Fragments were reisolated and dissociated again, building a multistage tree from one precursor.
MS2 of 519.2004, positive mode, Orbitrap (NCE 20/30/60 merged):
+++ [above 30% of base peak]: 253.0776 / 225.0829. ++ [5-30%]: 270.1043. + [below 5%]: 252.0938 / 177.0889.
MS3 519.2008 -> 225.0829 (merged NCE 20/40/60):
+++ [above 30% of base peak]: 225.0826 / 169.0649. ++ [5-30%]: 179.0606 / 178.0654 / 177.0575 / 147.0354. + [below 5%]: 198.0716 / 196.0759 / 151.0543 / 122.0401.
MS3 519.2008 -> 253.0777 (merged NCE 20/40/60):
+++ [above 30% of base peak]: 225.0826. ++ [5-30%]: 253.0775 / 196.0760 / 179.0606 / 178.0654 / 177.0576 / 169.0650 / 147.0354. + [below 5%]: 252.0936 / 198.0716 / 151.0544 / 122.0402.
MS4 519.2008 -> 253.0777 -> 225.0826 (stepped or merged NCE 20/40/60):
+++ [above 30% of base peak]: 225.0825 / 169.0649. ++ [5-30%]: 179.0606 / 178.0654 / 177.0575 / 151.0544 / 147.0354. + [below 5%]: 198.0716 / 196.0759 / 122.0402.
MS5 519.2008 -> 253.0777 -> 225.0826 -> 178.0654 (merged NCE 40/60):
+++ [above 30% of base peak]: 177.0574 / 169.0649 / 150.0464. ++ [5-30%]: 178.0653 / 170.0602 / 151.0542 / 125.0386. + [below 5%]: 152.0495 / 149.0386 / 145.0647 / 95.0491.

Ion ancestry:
C26H27F4N4O3+ -(C15H16F2N2O2)-> C11H11F2N2O+
C26H27F4N4O3+ -(C11H17F3N2O2)-> C15H10FN2O+ -(CO)-> C14H10FN2+ -(CH2FN)-> C13H8N+
{"adduct": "[M+H]+", "formula": "C26H26F4N4O3", "smiles": "NC(=O)C(CC1CC1)C(CCC(F)(F)F)C(=O)NC1N=C(c2ccccc2)c2cccc(F)c2NC1=O"}
